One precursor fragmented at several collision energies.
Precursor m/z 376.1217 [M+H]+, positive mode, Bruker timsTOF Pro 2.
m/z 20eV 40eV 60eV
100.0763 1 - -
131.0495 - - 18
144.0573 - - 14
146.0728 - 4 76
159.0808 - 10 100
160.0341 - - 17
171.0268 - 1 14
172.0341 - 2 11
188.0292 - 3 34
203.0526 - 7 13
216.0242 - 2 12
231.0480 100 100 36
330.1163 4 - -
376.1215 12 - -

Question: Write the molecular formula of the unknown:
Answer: C19H21NO5S
Question: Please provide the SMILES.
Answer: COc1ccc(-c2cc(C(=O)N3CC(C)OC(C(=O)O)C3)sc2C)cc1
